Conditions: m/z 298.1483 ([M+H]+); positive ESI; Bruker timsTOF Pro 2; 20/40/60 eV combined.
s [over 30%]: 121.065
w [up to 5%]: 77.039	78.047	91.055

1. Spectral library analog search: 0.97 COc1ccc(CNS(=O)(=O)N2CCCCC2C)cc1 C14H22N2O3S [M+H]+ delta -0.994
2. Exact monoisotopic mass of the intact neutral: 297.1399
3. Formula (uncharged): C15H23NO3S
4. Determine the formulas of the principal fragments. 121.065 C8H9O+; 91.055 C7H7+; 78.047 C6H6+; 77.039 C6H5+
5. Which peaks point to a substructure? 121.065 = methoxybenzyl; 91.055 = benzyl/tropylium; 77.039 = phenyl
6. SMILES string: COc1ccc(CNC2CCCCC2S(C)(=O)=O)cc1
7. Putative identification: 2-methanesulfonyl-N-[(4-methoxyphenyl)methyl]cyclohexan-1-amine
